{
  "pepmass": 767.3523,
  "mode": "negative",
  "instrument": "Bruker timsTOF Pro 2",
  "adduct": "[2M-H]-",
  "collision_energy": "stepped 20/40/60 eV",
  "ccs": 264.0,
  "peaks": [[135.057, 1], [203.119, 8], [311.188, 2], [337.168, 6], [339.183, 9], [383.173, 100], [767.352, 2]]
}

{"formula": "C20H24N4O4", "fragments": "339.183 C19H23N4O2-; 337.168 C19H21N4O2-; 203.119 C12H15N2O-", "smiles": "Cn1cc(CCC(=O)Nc2cccc(C(=O)N3CCCCC3C(=O)O)c2)cn1"}
